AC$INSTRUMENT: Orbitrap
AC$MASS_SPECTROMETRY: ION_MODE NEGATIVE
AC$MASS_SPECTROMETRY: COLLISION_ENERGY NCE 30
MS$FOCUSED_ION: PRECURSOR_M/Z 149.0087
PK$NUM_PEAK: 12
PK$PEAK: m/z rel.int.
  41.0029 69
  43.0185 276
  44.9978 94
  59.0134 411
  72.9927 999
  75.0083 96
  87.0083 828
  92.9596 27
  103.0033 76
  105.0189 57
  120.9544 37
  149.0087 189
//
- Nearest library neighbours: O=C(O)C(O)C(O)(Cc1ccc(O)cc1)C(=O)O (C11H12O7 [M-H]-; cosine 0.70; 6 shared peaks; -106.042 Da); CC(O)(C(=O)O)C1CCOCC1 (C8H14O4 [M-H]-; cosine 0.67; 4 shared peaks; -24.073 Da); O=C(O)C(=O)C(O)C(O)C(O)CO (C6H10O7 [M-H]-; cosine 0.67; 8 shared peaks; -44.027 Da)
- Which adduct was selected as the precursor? [M-H]-
- Possible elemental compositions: C4H6O6 (-3.1 ppm)
- Molecular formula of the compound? C4H6O6
- Fragmentation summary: 87.0083 C3H3O3-, 72.9927 C2HO3-, 59.0134 C2H3O2-
- Going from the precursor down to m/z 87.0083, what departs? CH2O3
- Diagnostic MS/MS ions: 59.0134 = acetate or sugar cross-ring ion
- Degrees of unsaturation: 2
- Which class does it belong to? Organic oxygen compounds > Organooxygen compounds > Carbohydrates and carbohydrate conjugates
- How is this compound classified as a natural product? Fatty acids > Fatty Acids and Conjugates > Hydroxy fatty acids
- Compound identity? Tartaric acid
- Propose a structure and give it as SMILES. O=C(O)C(O)C(O)C(=O)O
- What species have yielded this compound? Punica granatum, Vitis vinifera, Tamarindus indica and 3 more
